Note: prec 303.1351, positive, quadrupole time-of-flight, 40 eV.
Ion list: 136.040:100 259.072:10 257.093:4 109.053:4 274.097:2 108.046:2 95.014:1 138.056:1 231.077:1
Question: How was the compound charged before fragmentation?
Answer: [M+H]+
Question: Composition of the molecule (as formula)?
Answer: C16H18N2O4
Question: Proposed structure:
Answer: CCOc1ccc(OC)cc1NC(=O)c1ccc(=O)n(C)c1
